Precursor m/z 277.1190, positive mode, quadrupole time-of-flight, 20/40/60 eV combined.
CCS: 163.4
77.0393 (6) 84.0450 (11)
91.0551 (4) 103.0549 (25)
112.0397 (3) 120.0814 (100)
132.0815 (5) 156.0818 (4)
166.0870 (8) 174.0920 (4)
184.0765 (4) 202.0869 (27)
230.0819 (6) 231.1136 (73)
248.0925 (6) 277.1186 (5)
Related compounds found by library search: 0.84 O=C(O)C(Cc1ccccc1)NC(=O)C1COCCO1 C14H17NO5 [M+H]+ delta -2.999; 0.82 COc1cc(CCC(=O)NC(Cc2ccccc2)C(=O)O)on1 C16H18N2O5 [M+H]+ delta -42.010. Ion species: [M+H]+. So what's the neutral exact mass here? 276.1110. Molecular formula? C14H16N2O4. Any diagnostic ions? 120.0814 = phenylalanine immonium; 91.0551 = benzyl/tropylium; 77.0393 = phenyl. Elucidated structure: O=C1CC(C(=O)NC(Cc2ccccc2)C(=O)O)CN1.
